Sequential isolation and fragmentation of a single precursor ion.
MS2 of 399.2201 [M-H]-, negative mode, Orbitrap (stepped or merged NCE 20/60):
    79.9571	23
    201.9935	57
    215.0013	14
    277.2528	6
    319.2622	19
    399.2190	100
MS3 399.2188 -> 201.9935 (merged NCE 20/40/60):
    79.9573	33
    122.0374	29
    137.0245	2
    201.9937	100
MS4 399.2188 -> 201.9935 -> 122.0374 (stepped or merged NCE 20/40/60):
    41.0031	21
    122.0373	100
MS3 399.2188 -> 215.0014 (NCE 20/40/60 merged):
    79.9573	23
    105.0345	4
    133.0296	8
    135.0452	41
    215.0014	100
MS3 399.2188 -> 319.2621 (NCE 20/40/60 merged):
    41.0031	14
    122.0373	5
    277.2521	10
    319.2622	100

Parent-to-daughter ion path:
C21H35O5S- -(C14H29)-> C7H6O5S- -(O3S)-> C7H6O2-
C21H35O5S- -(C13H28)-> C8H7O5S-
C21H35O5S- -(O3S)-> C21H35O2-
{"formula": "C21H36O5S", "class": "Organic acids and derivatives > Organic sulfuric acids and derivatives > Arylsulfates", "smiles": "CC(C)CCCCCCCCCCCCc1cc(O)cc(OS(=O)(=O)O)c1", "name": "Panosialin wA"}
